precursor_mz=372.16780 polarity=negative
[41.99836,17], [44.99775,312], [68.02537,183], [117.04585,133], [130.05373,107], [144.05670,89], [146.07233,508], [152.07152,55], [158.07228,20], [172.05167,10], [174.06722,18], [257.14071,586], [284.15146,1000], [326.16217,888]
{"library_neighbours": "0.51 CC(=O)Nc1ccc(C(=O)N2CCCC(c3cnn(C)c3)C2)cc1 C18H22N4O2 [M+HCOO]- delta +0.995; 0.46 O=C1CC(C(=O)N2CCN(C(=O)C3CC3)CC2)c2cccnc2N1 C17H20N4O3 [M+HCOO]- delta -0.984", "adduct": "[M+HCOO]-", "formula": "C17H21N5O2", "smiles": "CC(=O)N1CCCCC1C(=O)NCc1cccc(-n2cncn2)c1", "instrument": "Orbitrap ID-X, MSn scans merged into one pseudo-MS2", "collision_energy": "stepped or merged NCE 15/20/40/60"}
